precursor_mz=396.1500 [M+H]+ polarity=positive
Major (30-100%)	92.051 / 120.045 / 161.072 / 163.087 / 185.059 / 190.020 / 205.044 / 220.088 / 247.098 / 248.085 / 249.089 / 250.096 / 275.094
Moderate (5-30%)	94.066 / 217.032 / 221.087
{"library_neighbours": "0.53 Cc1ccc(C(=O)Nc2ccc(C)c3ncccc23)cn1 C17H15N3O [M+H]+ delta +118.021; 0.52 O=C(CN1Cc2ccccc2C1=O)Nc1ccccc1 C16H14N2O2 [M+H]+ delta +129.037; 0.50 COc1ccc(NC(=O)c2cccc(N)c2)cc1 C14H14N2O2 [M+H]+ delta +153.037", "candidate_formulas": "C20H21N5O2S (+2.9 ppm), C15H29Cl2F2NO4 (-3.7 ppm), C11H20F2N9O3P (+8.2 ppm), C20H24F2NO3P (-8.8 ppm); 129 CHNOPSFCl formulas within 10 ppm", "formula": "C20H21N5O2S", "precursor_ion": "C20H22N5O2S+", "fragments": "275.094 C16H11N4O+, 247.098 C15H11N4+, 221.087 C10H13N4S+, 163.087 C9H11N2O+, 161.072 C9H9N2O+, 120.045 C7H6NO+, 94.066 C6H8N+, 92.051 C6H6N+", "smiles": "c1(C(=O)N(C)C)ccc(C(=O)Nc2c(SC)cnn2-c2ccccc2)c(C)n1", "instrument": "Bruker timsTOF Pro 2", "collision_energy": "60 eV", "ccs": "191.1"}
